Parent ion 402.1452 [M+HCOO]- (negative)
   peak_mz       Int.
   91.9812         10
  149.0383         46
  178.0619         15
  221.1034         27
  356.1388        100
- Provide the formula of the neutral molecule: C14H23N5O4S
- Note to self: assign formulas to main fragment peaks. 356.1388 C14H22N5O4S-, 178.0619 C8H8N3O2-, 149.0383 C4H9N2O2S-
- Structure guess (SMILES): Cn1c(N2CCC(NS(=O)(=O)N3CCCC3)C2)cc(=O)n(C)c1=O
- Instrument: Orbitrap ID-X
- CE: NCE 30
